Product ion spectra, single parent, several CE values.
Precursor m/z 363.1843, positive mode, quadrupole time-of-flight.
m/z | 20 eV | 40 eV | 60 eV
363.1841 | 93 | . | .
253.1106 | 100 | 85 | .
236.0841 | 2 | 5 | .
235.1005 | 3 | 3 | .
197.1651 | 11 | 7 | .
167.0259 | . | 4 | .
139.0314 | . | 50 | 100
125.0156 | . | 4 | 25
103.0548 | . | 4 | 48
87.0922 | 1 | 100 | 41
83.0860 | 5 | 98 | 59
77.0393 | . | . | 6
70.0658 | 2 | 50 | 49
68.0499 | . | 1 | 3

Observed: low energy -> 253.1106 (C13H18ClN2O+) base peak; high energy -> 139.0314 (C8H8Cl+) base peak.
Question: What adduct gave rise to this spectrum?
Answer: [M+H]+
Question: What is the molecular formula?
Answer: C20H27ClN2O2
Question: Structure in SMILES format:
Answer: O=C(C1CCCCC1)N1CCC(NC(=O)CCc2ccccc2Cl)C1
